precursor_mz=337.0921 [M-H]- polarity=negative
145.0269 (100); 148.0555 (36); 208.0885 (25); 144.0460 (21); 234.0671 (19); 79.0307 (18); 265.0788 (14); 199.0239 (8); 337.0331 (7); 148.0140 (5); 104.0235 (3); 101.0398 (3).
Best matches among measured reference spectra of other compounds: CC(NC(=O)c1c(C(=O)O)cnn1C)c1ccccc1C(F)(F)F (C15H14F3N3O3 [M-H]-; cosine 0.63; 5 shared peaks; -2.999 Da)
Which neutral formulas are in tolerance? C15H13F3N4O2 (+0.9 ppm), C18H15FN4S (-2.3 ppm), C12H14F4N4O3 (-2.4 ppm), C20H18O3S (+5.1 ppm), C13H19FO9 (-5.7 ppm); 88 CHNOPSFCl formulas within 10 ppm
What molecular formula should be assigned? C15H13F3N4O2
Exercise: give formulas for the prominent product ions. 234.0671 C14H8N3O-, 208.0885 C13H10N3-, 148.0555 C9H7FN-, 145.0269 C7H4F3-, 144.0460 C9H6NO-
In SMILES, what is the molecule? CC(NC(=O)c1nccnc1C(N)=O)c1ccccc1C(F)(F)F
Instrument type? Bruker timsTOF Pro 2
CE: 40 eV
CCS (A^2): 172.7
